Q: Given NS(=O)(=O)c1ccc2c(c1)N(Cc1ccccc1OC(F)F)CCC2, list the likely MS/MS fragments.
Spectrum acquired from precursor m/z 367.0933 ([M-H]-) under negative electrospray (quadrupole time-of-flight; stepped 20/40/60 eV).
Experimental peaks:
mz 78.9732 intensity 2 "HNO2S-"
mz 79.9811 intensity 4 "H2NO2S-"
mz 131.0739 intensity 3 "C9H9N-"
mz 147.0932 intensity 4
mz 173.0722 intensity 3
mz 194.0284 intensity 15 "C9H8NO2S-"
mz 195.0360 intensity 14
mz 196.0434 intensity 4 "C9H10NO2S-"
mz 209.0391 intensity 25 "C9H9N2O2S-"
mz 211.0552 intensity 100
mz 221.0389 intensity 6
mz 300.0718 intensity 5 "C16H14NO3S-"
mz 317.0969 intensity 67 "C16H17N2O3S-"
mz 367.0932 intensity 41 "C17H17F2N2O3S-"
